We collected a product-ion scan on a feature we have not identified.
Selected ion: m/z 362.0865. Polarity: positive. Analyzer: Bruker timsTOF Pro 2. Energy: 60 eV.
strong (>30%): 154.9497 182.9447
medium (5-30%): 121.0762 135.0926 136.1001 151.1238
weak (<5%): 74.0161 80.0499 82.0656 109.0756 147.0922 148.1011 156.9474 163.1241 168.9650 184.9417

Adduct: [M+H]+
Formula: C17H20BrN3O
Smiles: CC(C)c1nc2c(n1C)CCN(C(=O)c1cccc(Br)c1)C2
